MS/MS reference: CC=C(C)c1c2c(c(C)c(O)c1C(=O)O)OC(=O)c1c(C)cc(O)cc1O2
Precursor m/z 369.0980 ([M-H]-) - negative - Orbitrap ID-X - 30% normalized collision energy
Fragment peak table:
281.1172|999 = C18H17O3-
279.1016|190 = C18H15O3-
269.0811|130
325.1066|107 = C19H17O5-
266.0939|100 = C17H14O3-
123.0453|90 = C7H7O2-
149.0245|61 = C8H5O3-
145.0660|48 = C10H9O-
369.0964|46 = C20H17O7-
237.1278|31 = C17H17O-
131.0879|29
265.0861|29 = C17H13O3-
253.1226|28 = C17H17O2-
280.1096|24 = C18H16O3-
251.0706|24
228.0789|21 = C14H12O3-
